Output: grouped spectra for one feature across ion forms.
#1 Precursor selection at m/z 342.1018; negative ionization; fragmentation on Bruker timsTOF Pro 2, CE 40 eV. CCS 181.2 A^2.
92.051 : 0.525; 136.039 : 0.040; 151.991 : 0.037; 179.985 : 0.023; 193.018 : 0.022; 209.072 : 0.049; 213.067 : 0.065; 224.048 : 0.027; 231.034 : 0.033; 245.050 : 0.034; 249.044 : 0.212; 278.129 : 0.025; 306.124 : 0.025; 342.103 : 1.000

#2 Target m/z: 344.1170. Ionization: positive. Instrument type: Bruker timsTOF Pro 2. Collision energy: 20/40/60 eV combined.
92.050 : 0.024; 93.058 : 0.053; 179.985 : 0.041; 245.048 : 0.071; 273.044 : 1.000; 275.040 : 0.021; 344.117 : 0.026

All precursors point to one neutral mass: 343.1091 from 342.1018 as [M-H]-, 343.1097 from 344.1170 as [M+H]+.
Formula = C18H18ClN3O2
Fragments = from the [M+H]+ precursor, 273.044 C14H10ClN2O2+, 245.048 C13H10ClN2O+, 179.985 C8H3ClNO2+, 93.058 C6H7N+
Smiles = Cc1cc(C(=O)Nc2cc(Cl)ccc2C(=O)N2CCCC2)ccn1
